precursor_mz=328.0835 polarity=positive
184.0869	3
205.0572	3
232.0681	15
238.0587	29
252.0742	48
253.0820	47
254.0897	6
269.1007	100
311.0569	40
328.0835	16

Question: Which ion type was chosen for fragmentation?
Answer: [M+H]+
Question: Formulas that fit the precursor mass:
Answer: C11H14F4N3O2P (+0.8 ppm), C13H12F3N5S (-1.0 ppm), C14H18Cl2F3N (-1.9 ppm), C10H10F5N5O2 (+2.3 ppm); 36 CHNOPSFCl formulas within 5 ppm
Question: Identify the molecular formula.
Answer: C13H12F3N5S
Question: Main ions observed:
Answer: 311.0569 C13H10F3N4S+, 269.1007 C12H12F3N4+, 254.0897 C12H11F3N3+, 253.0820 C12H10F3N3+, 252.0742 C12H9F3N3+, 238.0587 C11H7F3N3+, 232.0681 C12H8F2N3+, 184.0869 C11H10N3+
Question: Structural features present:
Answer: benzene ring, pyrimidine, trifluoromethyl
Question: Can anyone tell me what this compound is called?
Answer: 2-Thiosemicarbazido-6-(m-tolyl)-4-(trifluoromethyl)pyrimidine
Question: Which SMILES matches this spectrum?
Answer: Cc1cccc(-c2cc(C(F)(F)F)nc(NNC(N)=S)n2)c1
Question: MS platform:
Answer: Orbitrap ID-X
Question: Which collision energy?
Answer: stepped or merged NCE 20/30/60
